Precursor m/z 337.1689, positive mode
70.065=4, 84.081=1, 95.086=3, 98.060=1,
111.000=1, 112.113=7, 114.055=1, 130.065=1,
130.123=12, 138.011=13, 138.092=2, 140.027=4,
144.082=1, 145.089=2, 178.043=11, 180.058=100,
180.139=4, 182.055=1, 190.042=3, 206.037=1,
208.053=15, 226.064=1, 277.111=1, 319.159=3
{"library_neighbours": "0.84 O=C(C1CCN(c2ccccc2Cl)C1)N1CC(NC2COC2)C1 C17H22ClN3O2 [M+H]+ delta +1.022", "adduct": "[M+H]+", "neutral_mass": "336.1605", "formula": "C18H25ClN2O2", "precursor_ion": "C18H26ClN2O2+", "rdbe": "7", "smiles": "CC(O)CC1CCCN1C(=O)C1CCN(c2ccccc2Cl)C1", "instrument": "Bruker timsTOF Pro 2", "collision_energy": "40 eV", "ccs": "179.9"}
